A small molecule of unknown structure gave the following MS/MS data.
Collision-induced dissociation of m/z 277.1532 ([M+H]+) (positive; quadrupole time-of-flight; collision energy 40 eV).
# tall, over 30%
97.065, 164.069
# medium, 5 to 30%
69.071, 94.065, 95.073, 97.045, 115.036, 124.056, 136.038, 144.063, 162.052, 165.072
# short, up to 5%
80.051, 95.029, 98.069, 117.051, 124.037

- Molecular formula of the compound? C13H19F3N2O
- Substructures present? amide, secondary amine, piperidine, pyrrolidine, trifluoromethyl
- Canonical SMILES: CCC1(C(=O)NCC23CNCC2(C(F)(F)F)C3)CC1
